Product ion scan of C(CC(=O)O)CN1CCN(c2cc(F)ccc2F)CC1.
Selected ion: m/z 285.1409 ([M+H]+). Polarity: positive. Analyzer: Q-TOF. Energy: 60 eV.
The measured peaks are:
LARGE, 30-100%	109.0454,135.0487,140.0320 [C7H4F2N+],156.0629 [C8H8F2N+]
MEDIUM, 5-30%	95.0303,101.0208,114.0283 [C6H4F2+],127.0363 [C7H5F2+]
Ion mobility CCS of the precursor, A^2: 163.2
